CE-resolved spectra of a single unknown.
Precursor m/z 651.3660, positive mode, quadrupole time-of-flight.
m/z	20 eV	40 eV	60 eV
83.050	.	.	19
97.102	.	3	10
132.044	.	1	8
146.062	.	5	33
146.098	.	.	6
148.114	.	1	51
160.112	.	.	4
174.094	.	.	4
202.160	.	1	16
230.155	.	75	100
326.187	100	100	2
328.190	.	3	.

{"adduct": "[2M+H]+", "fragments": "326.187 C19H24N3O2+; 202.160 C14H20N+; 148.114 C10H14N+; 146.062 C9H8NO+; 97.102 C7H13+; 83.050 C5H7O+", "formula": "C19H23N3O2", "smiles": "CC1(C)C(C(=O)Nc2cccc(Cn3cccnc3=O)c2)C1(C)C"}
